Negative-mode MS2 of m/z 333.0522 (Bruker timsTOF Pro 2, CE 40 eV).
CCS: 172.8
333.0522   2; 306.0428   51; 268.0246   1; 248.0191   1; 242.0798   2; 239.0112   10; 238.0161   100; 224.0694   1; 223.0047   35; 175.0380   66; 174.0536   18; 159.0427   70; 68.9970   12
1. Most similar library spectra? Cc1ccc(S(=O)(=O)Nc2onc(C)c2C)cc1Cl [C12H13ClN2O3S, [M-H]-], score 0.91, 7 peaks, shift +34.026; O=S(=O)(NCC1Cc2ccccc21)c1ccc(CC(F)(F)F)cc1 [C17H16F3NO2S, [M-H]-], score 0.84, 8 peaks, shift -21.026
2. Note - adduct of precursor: [M-H]-
3. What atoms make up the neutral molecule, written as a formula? C13H13F3N2O3S
4. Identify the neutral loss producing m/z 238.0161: C5H5NO
5. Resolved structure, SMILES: Cc1noc(NS(=O)(=O)c2ccc(CC(F)(F)F)cc2)c1C
